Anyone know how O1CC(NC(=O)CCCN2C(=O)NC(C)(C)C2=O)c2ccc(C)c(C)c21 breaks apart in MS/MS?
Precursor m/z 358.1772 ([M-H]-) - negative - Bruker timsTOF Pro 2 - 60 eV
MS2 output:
abundant: 127.0519. less abundant: 121.0664	135.0808. low abundance: 111.0196	111.0254	162.0933.
Collision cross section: 193.0
